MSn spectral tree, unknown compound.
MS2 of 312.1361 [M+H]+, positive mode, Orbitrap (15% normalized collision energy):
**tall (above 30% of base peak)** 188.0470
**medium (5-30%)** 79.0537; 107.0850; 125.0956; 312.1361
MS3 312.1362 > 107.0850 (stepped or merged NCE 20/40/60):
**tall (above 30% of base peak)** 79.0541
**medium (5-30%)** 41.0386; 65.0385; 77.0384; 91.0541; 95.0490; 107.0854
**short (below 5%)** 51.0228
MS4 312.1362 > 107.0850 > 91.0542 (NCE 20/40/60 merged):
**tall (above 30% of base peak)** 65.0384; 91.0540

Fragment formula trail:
C16H23ClNO3+ -(C8H12ClNO3)-> C8H11+ -(CH4)-> C7H7+
{"formula": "C16H22ClNO3", "smiles": "COc1cc(NC(=O)CCC2CCCC2)c(OC)cc1Cl"}
